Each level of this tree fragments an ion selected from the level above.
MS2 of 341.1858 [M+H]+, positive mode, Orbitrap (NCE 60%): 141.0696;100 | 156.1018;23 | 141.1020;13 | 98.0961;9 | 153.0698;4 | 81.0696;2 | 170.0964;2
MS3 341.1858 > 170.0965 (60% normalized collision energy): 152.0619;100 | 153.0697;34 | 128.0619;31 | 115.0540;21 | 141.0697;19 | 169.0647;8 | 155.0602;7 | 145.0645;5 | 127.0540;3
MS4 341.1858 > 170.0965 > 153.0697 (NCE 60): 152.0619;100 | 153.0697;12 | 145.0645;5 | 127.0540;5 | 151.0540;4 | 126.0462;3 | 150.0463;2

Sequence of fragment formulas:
C20H25N2O3+ -(C8H13NO3)-> C12H12N+ -(H3N)-> C12H9+
1. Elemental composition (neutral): C20H24N2O3
2. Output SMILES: COC(=O)N1CCC(CNC(=O)Cc2cccc3ccccc23)CC1
